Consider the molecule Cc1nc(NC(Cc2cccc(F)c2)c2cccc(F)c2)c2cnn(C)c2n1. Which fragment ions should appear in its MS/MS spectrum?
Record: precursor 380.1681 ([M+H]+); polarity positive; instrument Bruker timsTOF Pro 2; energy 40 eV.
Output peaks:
121.0459 31 C8H6F+
147.0676 24 C7H7N4+
164.0942 100 C7H10N5+
177.0710 19 C14H9+
196.0694 12
197.0771 46 C14H10F+
202.0600 11
217.0831 62 C14H11F2+
CCS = 189.8
